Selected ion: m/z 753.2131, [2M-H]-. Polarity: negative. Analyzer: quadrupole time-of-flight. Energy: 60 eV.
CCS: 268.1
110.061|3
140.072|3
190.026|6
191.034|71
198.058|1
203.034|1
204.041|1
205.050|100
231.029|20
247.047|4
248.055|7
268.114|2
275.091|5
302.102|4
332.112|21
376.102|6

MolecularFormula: C19H20FNO4S. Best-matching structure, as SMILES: Cc1cc(C(=O)N(CC(=O)O)C2CCOCC2)sc1-c1ccc(F)cc1.
